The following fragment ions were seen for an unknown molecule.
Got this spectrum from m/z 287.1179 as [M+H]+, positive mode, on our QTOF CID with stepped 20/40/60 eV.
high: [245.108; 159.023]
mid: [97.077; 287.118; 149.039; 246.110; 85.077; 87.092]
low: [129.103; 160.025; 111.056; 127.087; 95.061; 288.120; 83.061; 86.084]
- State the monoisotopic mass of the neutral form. 286.1100
- Can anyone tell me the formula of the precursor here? C11H19N4O3S+
- Exercise: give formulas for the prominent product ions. 245.108 C9H17N4O2S+, 159.023 C5H7N2O2S+, 149.039 C4H9N2O2S+, 129.103 C6H13N2O+, 97.077 C5H9N2+, 87.092 C4H11N2+, 85.077 C4H9N2+
- The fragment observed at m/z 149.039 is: C4H9N2O2S+
- What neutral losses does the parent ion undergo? C2H2O (ketene) to 245.108
- Give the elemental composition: C11H18N4O3S
- Sum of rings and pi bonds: 5
- Substructures: amide; sulfonamide; piperazine; pyrazole
- Inferred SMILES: CC(=O)N1CCN(S(=O)(=O)c2c(C)n[nH]c2C)CC1
